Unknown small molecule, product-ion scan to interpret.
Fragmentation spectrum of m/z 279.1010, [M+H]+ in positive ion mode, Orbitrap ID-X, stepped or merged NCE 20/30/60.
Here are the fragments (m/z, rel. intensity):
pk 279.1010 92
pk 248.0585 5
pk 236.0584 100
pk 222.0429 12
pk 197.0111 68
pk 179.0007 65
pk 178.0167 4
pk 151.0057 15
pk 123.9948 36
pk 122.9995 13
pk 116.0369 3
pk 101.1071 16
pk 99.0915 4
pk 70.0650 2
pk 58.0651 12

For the [M+H]+ case the neutral comes to 279.1010 - 1.0073 = 278.0937 Da.
Even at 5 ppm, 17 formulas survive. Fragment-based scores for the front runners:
C10H18N2O5S +0.3 ppm, 66%
C13H15ClN4O +1.0 ppm, 81%
C12H15N4O2P +1.7 ppm, 81%
The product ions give C13H15ClN4O and C12H15N4O2P the same support; formula: C13H15ClN4O (+1.0 ppm, RDBE 8).
Explaining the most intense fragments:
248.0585 C12H11ClN3O+, loss of methylamine (CH5N)
236.0584 C11H11ClN3O+, loss of C2H5N
222.0429 C10H9ClN3O+, loss of C3H7N
179.0007 C8H4ClN2O+, loss of C5H12N2
178.0167 C8H5ClN3+, loss of C5H11NO
151.0057 C7H4ClN2+, loss of C6H12N2O
101.1071 C5H13N2+, loss of C8H3ClN2O
99.0915 C5H11N2+, loss of C8H5ClN2O
58.0651 C3H8N+, loss of C10H8ClN3O
Compound: c1cc(Cl)cc2c(C(=O)N3CCN(C)CC3)n[nH]c12; Formula: C13H15ClN4O
